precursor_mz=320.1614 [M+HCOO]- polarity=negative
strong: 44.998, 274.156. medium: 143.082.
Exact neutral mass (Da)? 275.1634. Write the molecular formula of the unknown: C15H21N3O2. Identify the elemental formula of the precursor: C16H22N3O4-. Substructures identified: amide; alcohol; secondary amine; pyridine; pyrrolidine. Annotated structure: O=C(CC1CNCC1O)NCc1cncc2c1CCC2. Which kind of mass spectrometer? Orbitrap ID-X. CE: 20% (normalized).
